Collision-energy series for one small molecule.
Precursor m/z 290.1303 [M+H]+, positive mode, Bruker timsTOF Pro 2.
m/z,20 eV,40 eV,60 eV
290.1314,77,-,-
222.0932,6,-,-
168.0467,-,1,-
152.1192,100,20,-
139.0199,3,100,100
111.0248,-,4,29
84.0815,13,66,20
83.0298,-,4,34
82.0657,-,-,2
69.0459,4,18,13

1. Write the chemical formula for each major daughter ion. 139.0199 C7H4FO2+, 111.0248 C6H4FO+, 84.0815 C5H10N+, 83.0298 C5H4F+, 69.0459 C3H5N2+
2. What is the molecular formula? C15H16FN3O2
3. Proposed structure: O=C(c1ccc(F)cc1O)N1CCC(n2ccnc2)CC1
